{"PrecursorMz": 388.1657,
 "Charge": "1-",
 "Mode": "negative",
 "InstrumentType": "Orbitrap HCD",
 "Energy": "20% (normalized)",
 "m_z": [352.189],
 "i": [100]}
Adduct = [M+Cl]-
Neutral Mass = 353.1964
Candidate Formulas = C18H23N7O (-0.3 ppm), C16H32ClNO5 (-1.7 ppm), C15H24FN7O2 (-3.5 ppm), C17H27F4NO2 (-4.2 ppm); 19 CHNOPSFCl formulas within 5 ppm
Formula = C18H23N7O
Smiles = CCc1c(C(=O)Nc2cccc(-c3nnnn3C)c2)cnn1C(C)(C)C
